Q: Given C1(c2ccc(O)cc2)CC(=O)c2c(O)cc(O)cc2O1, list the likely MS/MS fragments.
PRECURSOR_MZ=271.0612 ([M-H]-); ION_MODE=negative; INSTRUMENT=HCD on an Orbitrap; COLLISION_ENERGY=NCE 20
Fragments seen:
**above 30% of base peak** 151.0033	271.0601
**5-30%** 93.0342	119.0499	177.0189
